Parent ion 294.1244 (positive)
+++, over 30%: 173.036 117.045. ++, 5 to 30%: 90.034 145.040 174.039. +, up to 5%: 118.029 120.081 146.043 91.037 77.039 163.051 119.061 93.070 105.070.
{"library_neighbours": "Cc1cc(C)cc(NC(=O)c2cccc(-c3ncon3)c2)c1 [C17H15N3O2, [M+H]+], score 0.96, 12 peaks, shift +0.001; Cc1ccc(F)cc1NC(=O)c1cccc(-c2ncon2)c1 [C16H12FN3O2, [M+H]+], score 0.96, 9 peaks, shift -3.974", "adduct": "[M+H]+", "candidate_formulas": "C17H15N3O2 (+2.4 ppm), C16H20ClNO2 (-3.9 ppm), C14H19ClF3N (+4.5 ppm), C12H15F4N3O (+6.8 ppm); 28 CHNOPSFCl formulas within 10 ppm", "formula": "C17H15N3O2", "smiles": "N(C(=O)c1cccc(-c2ncon2)c1)c1ccc(CC)cc1", "instrument": "Bruker timsTOF Pro 2", "collision_energy": "40 eV", "ccs": "173.5"}
